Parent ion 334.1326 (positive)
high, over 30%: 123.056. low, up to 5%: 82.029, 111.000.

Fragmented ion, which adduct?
[M+H]+
MolecularFormula:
C17H20ClN3O2
Formula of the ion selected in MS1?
C17H21ClN3O2+
Fragment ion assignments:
123.056 C6H7N2O+
What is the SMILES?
Cc1c(C(=O)N2CCC(Oc3ccccc3Cl)CC2)cnn1C
Give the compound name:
4-(2-chlorophenoxy)-1-(1,5-dimethyl-1H-pyrazole-4-carbonyl)piperidine
Instrument:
Bruker timsTOF Pro 2
CE:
60 eV
Collision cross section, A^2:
179.6
